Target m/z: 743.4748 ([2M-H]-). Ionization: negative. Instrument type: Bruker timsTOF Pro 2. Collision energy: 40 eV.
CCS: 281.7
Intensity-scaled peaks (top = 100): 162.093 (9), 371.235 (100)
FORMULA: C22H32N2O3
FRAGMENTS: 371.235 C22H31N2O3-, 162.093 C10H12NO-
SMILES: CC1CCN(C(=O)C2CCC(NC(=O)C(C)(C)C)CC2)c2c(O)cccc21
